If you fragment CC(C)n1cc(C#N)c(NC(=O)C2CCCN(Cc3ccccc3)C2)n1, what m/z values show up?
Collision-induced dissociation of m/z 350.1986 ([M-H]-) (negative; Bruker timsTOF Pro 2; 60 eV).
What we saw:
large | 133.0161 [C5HN4O-] 107.0369 [C4H3N4-]
medium | 161.0472 [C7H5N4O-] 106.0290 [C6H4NO-] 90.0095 [C4N3-]
small | 159.0316 [C7H3N4O-] 149.0838 [C7H9N4-]
Ion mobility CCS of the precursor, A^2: 200.0
